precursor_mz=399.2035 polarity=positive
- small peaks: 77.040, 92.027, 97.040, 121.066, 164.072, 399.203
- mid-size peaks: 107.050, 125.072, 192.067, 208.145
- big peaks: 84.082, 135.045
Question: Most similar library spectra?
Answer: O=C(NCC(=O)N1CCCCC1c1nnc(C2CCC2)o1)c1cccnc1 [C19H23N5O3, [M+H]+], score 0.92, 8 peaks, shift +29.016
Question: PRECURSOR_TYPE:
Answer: [M+H]+
Question: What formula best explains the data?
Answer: C21H26N4O4
Question: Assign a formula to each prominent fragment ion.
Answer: 208.145 C11H18N3O+; 135.045 C8H7O2+; 84.082 C5H10N+
Question: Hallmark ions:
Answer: 135.045 = methylenedioxybenzyl or methoxybenzoyl, 84.082 = tetrahydropyridinium (piperidine type), 77.040 = phenyl
Question: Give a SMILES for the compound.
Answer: COc1cccc(C(=O)NCC(=O)N2CCCCC2c2nnc(C3CCC3)o2)c1
Question: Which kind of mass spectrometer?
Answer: Bruker timsTOF Pro 2
Question: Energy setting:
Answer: stepped 20/40/60 eV
Question: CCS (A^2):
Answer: 199.5
